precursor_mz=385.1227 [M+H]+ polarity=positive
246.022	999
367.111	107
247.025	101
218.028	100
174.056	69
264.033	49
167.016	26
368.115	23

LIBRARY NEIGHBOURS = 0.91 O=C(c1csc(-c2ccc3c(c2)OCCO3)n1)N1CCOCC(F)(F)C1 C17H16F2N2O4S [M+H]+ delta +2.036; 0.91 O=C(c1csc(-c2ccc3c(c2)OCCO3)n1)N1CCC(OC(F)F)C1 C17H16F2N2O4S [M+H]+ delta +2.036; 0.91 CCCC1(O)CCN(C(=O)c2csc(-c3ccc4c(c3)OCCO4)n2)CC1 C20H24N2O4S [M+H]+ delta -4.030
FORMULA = C20H20N2O4S
FRAGMENTS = 367.111 C20H19N2O3S+; 246.022 C12H8NO3S+; 218.028 C11H8NO2S+
SMILES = C12CC3CC1CN(C(=O)c1csc(-c4ccc5c(c4)OCCO5)n1)C2C3O
INSTRUMENT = Bruker timsTOF Pro 2
COLLISION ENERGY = 40 eV
